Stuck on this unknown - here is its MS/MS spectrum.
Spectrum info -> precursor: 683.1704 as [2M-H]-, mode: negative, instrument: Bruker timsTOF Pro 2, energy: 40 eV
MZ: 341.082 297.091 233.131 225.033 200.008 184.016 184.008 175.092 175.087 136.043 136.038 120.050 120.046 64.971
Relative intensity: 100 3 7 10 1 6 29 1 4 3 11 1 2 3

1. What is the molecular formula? C14H18N2O6S
2. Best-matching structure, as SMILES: CC1(C)CN(S(=O)(=O)c2ccc(C(N)=O)cc2)C(C(=O)O)CO1
3. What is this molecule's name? 4-(4-carbamoylbenzenesulfonyl)-6,6-dimethylmorpholine-3-carboxylic acid
